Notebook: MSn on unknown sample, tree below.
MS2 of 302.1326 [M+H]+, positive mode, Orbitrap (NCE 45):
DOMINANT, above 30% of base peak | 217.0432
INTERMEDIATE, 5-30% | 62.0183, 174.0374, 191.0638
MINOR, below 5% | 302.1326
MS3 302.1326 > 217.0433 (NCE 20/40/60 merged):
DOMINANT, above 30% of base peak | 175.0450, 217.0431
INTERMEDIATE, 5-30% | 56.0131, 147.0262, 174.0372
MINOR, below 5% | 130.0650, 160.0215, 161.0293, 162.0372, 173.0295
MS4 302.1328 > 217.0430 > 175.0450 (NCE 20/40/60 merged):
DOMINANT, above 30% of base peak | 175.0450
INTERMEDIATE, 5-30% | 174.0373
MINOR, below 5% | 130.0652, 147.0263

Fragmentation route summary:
C16H20N3OS+ -(C5H11N)-> C11H9N2OS+ -(CNO)-> C10H9NS+
1. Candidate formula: C16H19N3OS
2. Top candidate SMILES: O=C(NCc1cncc(-c2cccs2)c1)NC1CCCC1
